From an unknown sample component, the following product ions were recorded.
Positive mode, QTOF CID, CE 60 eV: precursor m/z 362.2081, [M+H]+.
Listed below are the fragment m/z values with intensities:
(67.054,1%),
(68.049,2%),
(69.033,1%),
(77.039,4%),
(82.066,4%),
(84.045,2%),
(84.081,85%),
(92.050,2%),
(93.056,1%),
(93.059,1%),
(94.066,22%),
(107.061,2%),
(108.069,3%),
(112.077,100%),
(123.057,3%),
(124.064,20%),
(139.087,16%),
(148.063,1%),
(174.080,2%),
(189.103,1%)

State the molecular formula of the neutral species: C19H27N3O4. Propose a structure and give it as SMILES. COc1ccc(NC(=O)C2CCN(C(=O)C(C)C)CC2)cc1NC(C)=O.
